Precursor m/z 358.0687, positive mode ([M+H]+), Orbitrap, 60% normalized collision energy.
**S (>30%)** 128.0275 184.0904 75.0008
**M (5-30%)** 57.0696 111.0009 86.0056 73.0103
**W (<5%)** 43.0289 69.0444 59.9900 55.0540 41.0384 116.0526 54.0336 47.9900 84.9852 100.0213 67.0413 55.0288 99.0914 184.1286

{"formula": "C13H20BrN5S", "smiles": "CCCCNc1nnc(CCn2nc(C)c(Br)c2C)s1"}
